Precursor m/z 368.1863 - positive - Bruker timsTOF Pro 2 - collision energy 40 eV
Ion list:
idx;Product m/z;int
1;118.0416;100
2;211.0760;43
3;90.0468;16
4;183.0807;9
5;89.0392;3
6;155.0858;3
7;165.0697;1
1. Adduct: [M+H]+
2. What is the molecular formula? C22H25NO4
3. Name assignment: methyl 1-[4-(phenoxymethyl)benzamido]cyclohexane-1-carboxylate
4. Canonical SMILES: COC(=O)C1(NC(=O)c2ccc(COc3ccccc3)cc2)CCCCC1
